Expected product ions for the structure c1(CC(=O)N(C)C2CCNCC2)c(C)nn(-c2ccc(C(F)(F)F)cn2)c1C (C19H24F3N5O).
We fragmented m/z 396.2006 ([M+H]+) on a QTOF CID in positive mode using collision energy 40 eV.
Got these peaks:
>30%: 313.1278 [C14H16F3N4O+] / 254.0907 [C12H11F3N3+]. 5-30%: 282.0859 [C13H11F3N3O+] / 84.0814 [C5H10N+]. <5%: 115.1237 [C6H15N2+].
